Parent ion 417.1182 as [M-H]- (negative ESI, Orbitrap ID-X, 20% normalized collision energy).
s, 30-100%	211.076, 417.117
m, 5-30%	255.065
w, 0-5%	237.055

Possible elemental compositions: C13H17F3N10OS (-1.2 ppm), C21H22O9 (-2.2 ppm), C17H33Cl2O3PS (-2.5 ppm), C16H26Cl2F2N2O4 (+4.1 ppm); 109 CHNOPSFCl formulas within 5 ppm. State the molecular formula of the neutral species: C21H22O9. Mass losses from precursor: C6H10O5 (an anhydrohexose) to 255.065. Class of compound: Phenylpropanoids and polyketides > Stilbenes. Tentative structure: c1ccccc1C=Cc1cc(O)cc(O)c1C(=O)OC1OC(CO)C(O)C(O)C1O. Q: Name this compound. [3,4,5-trihydroxy-6-(hydroxymethyl)oxan-2-yl] 2,4-dihydroxy-6-[(E)-2-phenylethenyl]benzoate.
